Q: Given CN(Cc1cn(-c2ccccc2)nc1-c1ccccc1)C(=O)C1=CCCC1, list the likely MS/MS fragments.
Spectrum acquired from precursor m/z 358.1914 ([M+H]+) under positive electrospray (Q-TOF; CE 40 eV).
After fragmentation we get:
MZ = np.array([77.0388, 95.0497, 104.0503, 117.0579, 130.0658, 206.0972, 216.0812, 217.0880, 218.0856, 231.0923, 232.1002, 233.1079, 358.1908])
RelativeIntensity = np.array([0.029, 0.298, 0.098, 0.059, 0.209, 0.070, 0.115, 0.086, 0.050, 0.025, 0.108, 1.000, 0.029])
label = ["C6H5+", "C6H7O+", "C7H6N+", "", "", "", "C16H10N+", "C16H11N+", "C15H10N2+", "C16H11N2+", "C16H12N2+", "C16H13N2+", "C23H24N3O+"]
CCS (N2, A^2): 195.1
